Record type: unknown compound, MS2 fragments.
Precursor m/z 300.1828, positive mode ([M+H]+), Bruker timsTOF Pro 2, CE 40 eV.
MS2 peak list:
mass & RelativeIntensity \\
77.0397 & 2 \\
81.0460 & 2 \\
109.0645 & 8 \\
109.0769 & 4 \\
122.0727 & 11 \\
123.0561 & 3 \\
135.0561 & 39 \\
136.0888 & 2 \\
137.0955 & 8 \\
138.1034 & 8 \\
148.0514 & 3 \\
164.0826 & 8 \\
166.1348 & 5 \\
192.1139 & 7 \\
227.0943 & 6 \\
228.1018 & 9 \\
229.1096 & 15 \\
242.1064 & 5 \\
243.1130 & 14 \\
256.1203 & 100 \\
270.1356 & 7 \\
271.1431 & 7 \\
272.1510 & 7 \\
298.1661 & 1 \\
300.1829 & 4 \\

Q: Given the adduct [M+H]+, what is the neutral mass? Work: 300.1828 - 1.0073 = 299.1755 Da.
Within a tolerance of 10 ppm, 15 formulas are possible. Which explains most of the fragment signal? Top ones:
C8H23ClFN9 +2.1 ppm, 88%
C16H21N5O +3.1 ppm, 100%
C11H21F4N5 +7.4 ppm, 62%
C16H21N5O was retained as the molecular formula: +3.1 ppm, RDBE 9, best fragment agreement.
The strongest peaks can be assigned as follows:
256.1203 C13H14N5O+, loss of C3H8
243.1130 C12H13N5O+, loss of C4H9
229.1096 C12H13N4O+, loss of C4H9N
135.0561 C7H7N2O+, loss of C9H15N3
122.0727 C6H8N3+, loss of C10H14N2O
Proposed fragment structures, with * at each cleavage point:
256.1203 *c1cc(C(=O)Nc2ccc(N(CC)CC)nc2)n[nH]1
229.1096 *c1ccc(NC(=O)c2cc(C3CC3)[nH]n2)cn1
135.0561 *C(=O)c1cc(C2CC2)[nH]n1
The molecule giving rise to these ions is CCN(CC)c1ccc(NC(=O)c2cc(C3CC3)[nH]n2)cn1 (C16H21N5O).
